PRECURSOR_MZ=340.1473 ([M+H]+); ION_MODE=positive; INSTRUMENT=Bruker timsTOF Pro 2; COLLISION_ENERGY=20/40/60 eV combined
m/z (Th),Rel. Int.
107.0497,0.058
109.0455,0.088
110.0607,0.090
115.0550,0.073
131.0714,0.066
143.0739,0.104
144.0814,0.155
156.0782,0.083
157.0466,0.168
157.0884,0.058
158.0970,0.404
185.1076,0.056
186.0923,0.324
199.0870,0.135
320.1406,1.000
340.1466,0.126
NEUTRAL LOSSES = FH (hydrogen fluoride) to 320.1406
FORMULA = C16H19F2N3O3
RDBE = 8
GROUPS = urea; benzene ring
SMILES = Cc1noc(C)c1CN(C)C(=O)NCc1cccc(OC(F)F)c1
